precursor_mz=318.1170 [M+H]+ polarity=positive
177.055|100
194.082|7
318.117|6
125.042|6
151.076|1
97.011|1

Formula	C17H19NO3S
Precursor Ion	C17H20NO3S+
Fragments	194.082 C10H12NO3+; 177.055 C10H9O3+; 125.042 C7H9S+
Name	N-[1-(thiophen-3-yl)propan-2-yl]-3,4-dihydro-2H-1,5-benzodioxepine-7-carboxamide
Smiles	c1(CC(C)NC(=O)c2ccc3c(c2)OCCCO3)ccsc1
Instrument	Bruker timsTOF Pro 2
Collision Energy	20 eV
